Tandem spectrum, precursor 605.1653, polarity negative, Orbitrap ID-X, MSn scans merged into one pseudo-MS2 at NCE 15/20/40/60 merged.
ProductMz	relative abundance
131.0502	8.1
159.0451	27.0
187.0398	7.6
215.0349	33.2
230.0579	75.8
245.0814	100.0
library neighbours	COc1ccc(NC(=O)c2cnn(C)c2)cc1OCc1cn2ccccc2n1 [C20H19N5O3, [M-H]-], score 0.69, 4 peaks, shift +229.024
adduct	[M+Cl]-
formula	C26H34O14
precursor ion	C26H34ClO14-
fragments	245.0814 C14H13O4-; 230.0579 C13H10O4-
class	Organic oxygen compounds / Organooxygen compounds
np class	Polyketides > Naphthalenes > Naphthalenes and derivatives
groups	ketone, phenol, alcohol, methoxy, glycoside, benzene ring
name	Torachrysone gentiobioside
smiles	COc1cc(OC2OC(COC3OC(CO)C(O)C(O)C3O)C(O)C(O)C2O)c2c(O)c(C(C)=O)c(C)cc2c1
main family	Fabaceae
